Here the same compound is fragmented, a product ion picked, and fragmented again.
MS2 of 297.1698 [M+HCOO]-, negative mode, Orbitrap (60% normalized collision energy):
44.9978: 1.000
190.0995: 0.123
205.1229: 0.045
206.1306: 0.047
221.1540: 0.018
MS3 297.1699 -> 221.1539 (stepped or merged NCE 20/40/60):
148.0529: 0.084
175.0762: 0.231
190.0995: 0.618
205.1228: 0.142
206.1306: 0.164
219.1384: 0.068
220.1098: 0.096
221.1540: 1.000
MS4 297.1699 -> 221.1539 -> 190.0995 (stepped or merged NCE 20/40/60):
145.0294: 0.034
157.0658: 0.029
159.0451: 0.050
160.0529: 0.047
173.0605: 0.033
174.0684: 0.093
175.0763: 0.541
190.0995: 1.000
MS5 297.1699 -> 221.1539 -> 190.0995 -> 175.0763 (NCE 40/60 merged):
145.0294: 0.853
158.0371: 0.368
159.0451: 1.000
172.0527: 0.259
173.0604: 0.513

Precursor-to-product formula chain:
C16H25O5- -(C2H4O3)-> C14H21O2- -(C2H7)-> C12H14O2- -(CH3)-> C11H11O2-
{"formula": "C15H24O3", "class": "Organic oxygen compounds > Organooxygen compounds > Carbonyl compounds", "np_class": "Terpenoids; Sesquiterpenoids; Drimane sesquiterpenoids", "smiles": "CC1=CC(=O)C2C(C)(C)CCCC2(C)C1(O)CO", "name": "9alpha,11-Dihydroxydrim-7-en-6-one"}
